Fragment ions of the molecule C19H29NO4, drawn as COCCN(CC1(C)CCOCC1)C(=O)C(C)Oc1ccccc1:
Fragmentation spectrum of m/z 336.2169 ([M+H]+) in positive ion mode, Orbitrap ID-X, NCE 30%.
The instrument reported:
121.0647	100	C8H9O+
188.1645	47	C10H22NO2+
113.0960	44	C7H13O+
182.1176	35	C10H16NO2+
186.1489	29	C10H20NO2+
192.1020	27	C11H14NO2+
304.1908	22	C18H26NO3+
242.1750	20	C13H24NO3+
